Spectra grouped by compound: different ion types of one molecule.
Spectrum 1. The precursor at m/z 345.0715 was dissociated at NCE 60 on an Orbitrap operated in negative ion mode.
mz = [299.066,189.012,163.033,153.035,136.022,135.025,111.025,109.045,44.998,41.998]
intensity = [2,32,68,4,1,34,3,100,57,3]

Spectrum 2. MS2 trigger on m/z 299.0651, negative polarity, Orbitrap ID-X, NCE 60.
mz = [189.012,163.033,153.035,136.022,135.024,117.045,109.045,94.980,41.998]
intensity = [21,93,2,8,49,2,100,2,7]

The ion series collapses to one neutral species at 300.0733 from 345.0715 as [M+HCOO]-, 300.0724 from 299.0651 as [M-H]-.
Provide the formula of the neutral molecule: C16H13FN2OS
Q: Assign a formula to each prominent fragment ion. from the [M-H]- precursor, 189.012 C9H5N2OS-; 163.033 C8H7N2S-; 136.022 C7H6NS-; 109.045 C7H6F-; 41.998 CNO-
Inferred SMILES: Cc1nc2ccc(NC(=O)Cc3ccc(F)cc3)cc2s1
